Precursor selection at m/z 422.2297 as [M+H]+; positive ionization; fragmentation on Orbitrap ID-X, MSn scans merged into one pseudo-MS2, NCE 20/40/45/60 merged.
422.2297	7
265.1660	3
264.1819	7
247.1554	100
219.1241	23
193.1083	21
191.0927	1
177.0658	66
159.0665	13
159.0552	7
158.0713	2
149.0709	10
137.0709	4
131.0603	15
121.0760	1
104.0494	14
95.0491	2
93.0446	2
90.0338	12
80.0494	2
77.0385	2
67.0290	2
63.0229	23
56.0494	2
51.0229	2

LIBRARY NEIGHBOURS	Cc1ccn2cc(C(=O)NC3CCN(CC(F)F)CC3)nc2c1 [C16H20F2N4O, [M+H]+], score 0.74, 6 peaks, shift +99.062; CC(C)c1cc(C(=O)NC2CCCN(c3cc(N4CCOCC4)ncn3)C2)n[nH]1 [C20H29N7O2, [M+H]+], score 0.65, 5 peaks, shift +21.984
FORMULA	C22H27N7O2
RDBE	13
SMILES	Cc1nc2c(C(=O)NC3CCCN(c4cc(N5CCOCC5)ncn4)C3)cccc2[nH]1
